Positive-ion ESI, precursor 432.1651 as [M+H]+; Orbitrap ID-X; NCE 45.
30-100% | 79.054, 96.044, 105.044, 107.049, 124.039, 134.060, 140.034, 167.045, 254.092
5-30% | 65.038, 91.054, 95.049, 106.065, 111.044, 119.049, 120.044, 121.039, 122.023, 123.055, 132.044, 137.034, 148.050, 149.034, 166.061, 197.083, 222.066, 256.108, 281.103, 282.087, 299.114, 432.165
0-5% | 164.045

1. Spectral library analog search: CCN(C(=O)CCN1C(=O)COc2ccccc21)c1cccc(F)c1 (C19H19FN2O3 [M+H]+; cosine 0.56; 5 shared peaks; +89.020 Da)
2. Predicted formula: C23H21N5O4
3. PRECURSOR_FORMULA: C23H22N5O4+
4. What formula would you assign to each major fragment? 134.060 C8H8NO+; 107.049 C7H7O+; 79.054 C6H7+
5. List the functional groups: amide, methoxy, benzene ring, pyridine
6. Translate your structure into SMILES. COc1ccccc1C=NNC(=O)c1cccc(C(=O)NN=Cc2ccccc2OC)n1
